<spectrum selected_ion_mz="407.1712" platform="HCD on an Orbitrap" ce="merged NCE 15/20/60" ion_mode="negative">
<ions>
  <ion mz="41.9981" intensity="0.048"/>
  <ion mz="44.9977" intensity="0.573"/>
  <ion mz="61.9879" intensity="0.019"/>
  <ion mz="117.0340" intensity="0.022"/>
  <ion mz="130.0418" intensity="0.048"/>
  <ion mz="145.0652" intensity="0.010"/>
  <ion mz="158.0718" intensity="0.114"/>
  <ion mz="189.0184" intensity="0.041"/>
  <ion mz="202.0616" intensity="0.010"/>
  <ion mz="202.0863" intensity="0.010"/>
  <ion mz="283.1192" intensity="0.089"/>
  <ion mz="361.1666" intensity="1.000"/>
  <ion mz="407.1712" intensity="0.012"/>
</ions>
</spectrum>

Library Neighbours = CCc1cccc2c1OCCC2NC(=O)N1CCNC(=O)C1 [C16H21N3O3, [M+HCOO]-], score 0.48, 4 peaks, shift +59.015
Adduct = [M+HCOO]-
Neutral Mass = 362.1743
Formula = C21H22N4O2
Fragments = 361.1666 C21H21N4O2-, 283.1192 C15H15N4O2-, 158.0718 C9H8N3-
Diagnostic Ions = 41.9981 = cyanate
Smiles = Cn1cc(C(=O)NCC2(C(O)c3ccccc3)CC2)c(-c2cccnc2)n1
